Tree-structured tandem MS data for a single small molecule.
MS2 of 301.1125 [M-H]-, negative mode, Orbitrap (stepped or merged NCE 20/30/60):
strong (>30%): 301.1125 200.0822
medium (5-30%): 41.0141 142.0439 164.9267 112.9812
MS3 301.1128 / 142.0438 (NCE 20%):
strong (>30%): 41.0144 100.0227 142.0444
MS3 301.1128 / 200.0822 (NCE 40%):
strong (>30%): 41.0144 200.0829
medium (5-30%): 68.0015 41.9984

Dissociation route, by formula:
C15H17N4OS-, minus C10H9NO gives C5H8N3S-
1. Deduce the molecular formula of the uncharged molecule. C15H18N4OS
2. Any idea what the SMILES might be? CCCc1nsc(NC2CCc3ccccc3NC2=O)n1
